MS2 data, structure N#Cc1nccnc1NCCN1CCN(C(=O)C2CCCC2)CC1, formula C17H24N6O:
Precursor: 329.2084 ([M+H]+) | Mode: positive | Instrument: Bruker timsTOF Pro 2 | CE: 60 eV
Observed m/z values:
30-100%: 147.0672 [C7H7N4+]. 5-30%: 93.0456 [C5H5N2+] 120.0564 [C6H6N3+] 130.0411 [C7H4N3+]. 0-5%: 69.0711 [C5H9+] 79.0303 [C4H3N2+] 84.0818 [C5H10N+] 94.0412 [C4H4N3+] 113.1080 [C6H13N2+] 121.0515 [C5H5N4+].
Collision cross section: 187.9
